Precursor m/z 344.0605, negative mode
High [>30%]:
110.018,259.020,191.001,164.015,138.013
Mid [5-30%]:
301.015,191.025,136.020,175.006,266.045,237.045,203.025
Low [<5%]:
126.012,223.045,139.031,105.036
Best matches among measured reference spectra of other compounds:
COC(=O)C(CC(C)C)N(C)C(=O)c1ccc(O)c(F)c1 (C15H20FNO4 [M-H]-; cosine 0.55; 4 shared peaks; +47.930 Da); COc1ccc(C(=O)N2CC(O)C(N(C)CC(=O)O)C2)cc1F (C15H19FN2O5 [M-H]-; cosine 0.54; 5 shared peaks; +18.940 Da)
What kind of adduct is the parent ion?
[M-H]-
Formula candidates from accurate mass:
C17H13ClFN3O2 (-0.7 ppm), C17H16ClN3OS (-7.2 ppm), C14H19NO5S2 (-7.8 ppm); 93 CHNOPSFCl formulas within 10 ppm
Formula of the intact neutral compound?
C17H13ClFN3O2
Fragment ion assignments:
175.006 C9H4ClN2-; 136.020 C7H3FNO-
Please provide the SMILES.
COc1ccc(C(=O)Nc2cnn(-c3ccccc3Cl)c2)cc1F
MS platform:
Bruker timsTOF Pro 2
CE:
40 eV
CCS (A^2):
184.3
